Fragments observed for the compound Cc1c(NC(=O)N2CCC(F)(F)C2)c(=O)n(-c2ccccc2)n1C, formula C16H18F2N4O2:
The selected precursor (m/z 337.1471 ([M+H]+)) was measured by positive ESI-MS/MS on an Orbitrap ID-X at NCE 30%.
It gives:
[56.049, 5](C3H6N+) [83.060, 2](C4H7N2+) [132.044, 3] [134.041, 8](C5H6F2NO+) [202.097, 3](C11H12N3O+) [230.092, 100](C12H12N3O2+) [337.147, 4](C16H19F2N4O2+)
